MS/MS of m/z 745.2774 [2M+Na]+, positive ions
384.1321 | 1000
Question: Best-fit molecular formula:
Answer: C21H19N3O3
Question: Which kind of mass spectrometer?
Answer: Bruker timsTOF Pro 2
Question: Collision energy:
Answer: 20/40/60 eV combined
Question: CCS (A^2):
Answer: 266.1
